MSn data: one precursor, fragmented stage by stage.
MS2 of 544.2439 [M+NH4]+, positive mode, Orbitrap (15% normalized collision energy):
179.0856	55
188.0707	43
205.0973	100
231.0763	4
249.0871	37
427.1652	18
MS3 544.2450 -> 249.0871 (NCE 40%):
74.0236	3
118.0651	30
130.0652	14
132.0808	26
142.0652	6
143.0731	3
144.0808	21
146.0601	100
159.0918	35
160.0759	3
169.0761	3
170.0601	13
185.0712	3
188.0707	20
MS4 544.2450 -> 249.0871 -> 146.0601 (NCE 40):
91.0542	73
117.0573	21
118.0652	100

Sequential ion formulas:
C31H34N3O6+ -(C19H21NO2)-> C12H13N2O4+ -(C3H5NO3)-> C9H8NO+
{"formula": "C31H30N2O6", "name": "Fmoc-D-Trp(Boc)-OH", "smiles": "CC(C)(C)OC(=O)n1cc(CC(NC(=O)OCC2c3ccccc3-c3ccccc32)C(=O)O)c2ccccc21"}
